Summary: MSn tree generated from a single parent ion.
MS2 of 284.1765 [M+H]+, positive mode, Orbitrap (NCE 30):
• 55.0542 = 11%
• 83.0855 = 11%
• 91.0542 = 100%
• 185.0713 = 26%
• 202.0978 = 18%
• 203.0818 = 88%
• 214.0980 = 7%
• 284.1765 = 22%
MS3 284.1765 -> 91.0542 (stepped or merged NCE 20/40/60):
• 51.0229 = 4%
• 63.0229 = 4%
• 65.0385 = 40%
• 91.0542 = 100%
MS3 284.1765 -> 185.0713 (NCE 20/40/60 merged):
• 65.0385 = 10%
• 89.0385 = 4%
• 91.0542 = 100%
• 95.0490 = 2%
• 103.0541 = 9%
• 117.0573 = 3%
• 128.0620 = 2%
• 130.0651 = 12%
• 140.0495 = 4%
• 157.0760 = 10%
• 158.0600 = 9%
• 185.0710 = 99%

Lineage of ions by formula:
C17H22N3O+ -(C10H15N3O)-> C7H7+
C17H22N3O+ -(C6H13N)-> C11H9N2O+
What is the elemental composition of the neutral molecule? C17H21N3O. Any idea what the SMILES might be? CC1(C)CCCN1C(=O)c1ccn(Cc2ccccc2)n1.
